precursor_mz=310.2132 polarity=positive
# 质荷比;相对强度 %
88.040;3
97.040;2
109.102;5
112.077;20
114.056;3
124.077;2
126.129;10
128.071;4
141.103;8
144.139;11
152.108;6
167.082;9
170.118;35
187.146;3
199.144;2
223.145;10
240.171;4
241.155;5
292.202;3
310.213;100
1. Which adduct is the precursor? [M+H]+
2. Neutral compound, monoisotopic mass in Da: 309.2052
3. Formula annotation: C16H27N3O3
4. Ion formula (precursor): C16H28N3O3+
5. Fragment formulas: 170.118 C9H16NO2+; 144.139 C8H18NO+; 112.077 C6H10NO+
6. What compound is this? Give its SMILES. o1c(CNC(=O)N2CCC(O)CC(C)(C)C2)cnc1CCC
7. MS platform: Bruker timsTOF Pro 2
8. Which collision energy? 20 eV
9. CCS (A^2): 181.1
